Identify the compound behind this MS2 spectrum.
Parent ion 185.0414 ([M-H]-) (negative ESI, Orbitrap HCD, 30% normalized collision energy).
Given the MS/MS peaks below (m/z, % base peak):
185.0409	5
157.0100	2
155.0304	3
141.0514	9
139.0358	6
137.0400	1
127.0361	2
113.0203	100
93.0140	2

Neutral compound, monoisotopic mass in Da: 186.0492
What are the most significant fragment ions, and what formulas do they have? 141.0514 C8H7F2-; 139.0358 C8H5F2-; 113.0203 C6H3F2-
Which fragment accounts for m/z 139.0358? C8H5F2-
So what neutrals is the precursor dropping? CO2 (carbon dioxide) to 141.0514; CH2O2 (formic acid (or H2O + CO)) to 139.0358
Composition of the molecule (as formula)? C9H8F2O2
What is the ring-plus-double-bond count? 5
Top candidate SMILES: O=C(O)CCc1ccc(F)c(F)c1
So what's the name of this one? 3,4-Difluorohydrocinnamic acid
